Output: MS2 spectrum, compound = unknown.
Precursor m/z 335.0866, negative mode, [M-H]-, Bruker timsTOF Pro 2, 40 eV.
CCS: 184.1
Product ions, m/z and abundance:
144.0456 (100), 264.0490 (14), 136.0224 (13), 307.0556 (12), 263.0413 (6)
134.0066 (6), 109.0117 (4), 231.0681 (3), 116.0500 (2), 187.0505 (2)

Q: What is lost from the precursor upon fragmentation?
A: C2H4 (ethylene) to 307.0556
Q: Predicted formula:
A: C19H16N2O2S
Q: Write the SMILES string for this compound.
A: O=C(NC1CCSc2ccccc21)c1cc2ccccc2c(=O)[nH]1
